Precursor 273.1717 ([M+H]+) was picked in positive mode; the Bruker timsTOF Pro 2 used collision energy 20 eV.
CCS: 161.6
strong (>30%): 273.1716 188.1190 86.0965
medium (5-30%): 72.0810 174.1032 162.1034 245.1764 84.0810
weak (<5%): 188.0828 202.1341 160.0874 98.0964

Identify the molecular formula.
C15H20N4O
Structure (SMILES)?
CCN1CCCN(c2nc(C)cc(C)c2C#N)CC1=O
